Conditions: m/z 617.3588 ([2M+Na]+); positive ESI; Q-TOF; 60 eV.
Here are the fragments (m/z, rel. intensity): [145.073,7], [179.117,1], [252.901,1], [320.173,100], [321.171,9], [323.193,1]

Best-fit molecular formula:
C18H23N3O
What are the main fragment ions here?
320.173 C18H23N3NaO+
What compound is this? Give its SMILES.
CN(CCc1ccccc1)CC(=O)NCCc1ccccn1
